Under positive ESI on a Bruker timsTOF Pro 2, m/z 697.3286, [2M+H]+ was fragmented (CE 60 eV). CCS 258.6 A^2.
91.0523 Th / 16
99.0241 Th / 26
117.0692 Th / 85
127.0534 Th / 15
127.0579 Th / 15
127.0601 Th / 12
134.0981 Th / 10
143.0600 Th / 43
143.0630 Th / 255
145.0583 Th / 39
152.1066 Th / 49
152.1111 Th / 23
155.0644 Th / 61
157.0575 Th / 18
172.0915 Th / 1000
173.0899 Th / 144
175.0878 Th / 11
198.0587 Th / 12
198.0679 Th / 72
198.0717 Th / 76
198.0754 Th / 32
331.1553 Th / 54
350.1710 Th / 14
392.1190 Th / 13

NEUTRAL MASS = 348.1620
FORMULA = C17H24N4O2S
FRAGMENTS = 172.0915 C7H14N3S+, 155.0644 C7H11N2S+, 152.1066 C9H14NO+, 143.0630 C6H11N2S+, 117.0692 C9H9+
GROUPS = alcohol; urea; benzene ring
SMILES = CC(C)(C)c1nnc(CNC(=O)NC(CO)Cc2ccccc2)s1
